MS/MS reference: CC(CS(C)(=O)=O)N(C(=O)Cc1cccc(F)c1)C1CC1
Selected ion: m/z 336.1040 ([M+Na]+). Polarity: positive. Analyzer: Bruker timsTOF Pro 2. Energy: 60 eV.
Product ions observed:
83.030 6
98.096 4
107.059 5
109.045 100 C7H6F+
121.045 5 C8H6F+
129.071 9
134.052 5
136.054 4
148.057 5
149.059 5
149.075 9
194.053 4
